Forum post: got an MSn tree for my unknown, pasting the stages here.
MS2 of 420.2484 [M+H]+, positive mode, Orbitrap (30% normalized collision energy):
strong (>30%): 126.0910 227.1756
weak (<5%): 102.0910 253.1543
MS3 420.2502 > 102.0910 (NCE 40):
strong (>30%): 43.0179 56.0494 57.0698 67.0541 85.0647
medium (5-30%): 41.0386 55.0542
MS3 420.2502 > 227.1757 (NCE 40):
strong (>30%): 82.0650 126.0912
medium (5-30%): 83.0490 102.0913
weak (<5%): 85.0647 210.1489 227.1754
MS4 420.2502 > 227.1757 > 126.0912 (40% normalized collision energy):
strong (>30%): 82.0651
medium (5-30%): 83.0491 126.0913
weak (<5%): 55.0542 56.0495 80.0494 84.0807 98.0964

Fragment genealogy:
C22H34N3O5+ -(C17H22N2O4)-> C5H12NO+
C22H34N3O5+ -(C10H11NO3)-> C12H23N2O2+ -(C5H11NO)-> C7H12NO+
1. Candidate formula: C22H33N3O5
2. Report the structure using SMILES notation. CCOC(=O)c1c(C)[nH]c(C(=O)N2CCC(CC(=O)NCC3CCCO3)CC2)c1C
